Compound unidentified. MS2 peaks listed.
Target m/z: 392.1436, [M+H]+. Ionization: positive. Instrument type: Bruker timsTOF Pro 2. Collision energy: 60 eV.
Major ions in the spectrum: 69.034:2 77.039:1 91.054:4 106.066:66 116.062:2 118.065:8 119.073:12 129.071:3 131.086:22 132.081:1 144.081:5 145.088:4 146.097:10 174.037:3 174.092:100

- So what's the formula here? C22H21N3O2S
- Structure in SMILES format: O=C(Cc1csc(-c2ccccc2)n1)NCc1ccc(N2CCCC2=O)cc1
